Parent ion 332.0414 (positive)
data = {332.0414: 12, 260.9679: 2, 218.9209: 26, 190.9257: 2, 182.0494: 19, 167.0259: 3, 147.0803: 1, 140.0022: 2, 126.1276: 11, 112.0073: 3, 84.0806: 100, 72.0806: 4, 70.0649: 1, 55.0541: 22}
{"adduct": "[M+H]+", "formula": "C14H19BrClNO", "fragments": "218.9209 C7H5BrClO+; 182.0494 C10H11ClO+; 167.0259 C9H8ClO+; 126.1276 C8H16N+; 112.0073 C6H5Cl+; 84.0806 C5H10N+; 72.0806 C4H10N+; 55.0541 C4H7+", "rdbe": "5", "groups": "tertiary amine; benzene ring; pyrrolidine; aryl chloride; aryl bromide", "smiles": "Clc1cc(Br)ccc1OCCCCN1CCCC1", "instrument": "Orbitrap ID-X", "collision_energy": "45% (normalized)"}
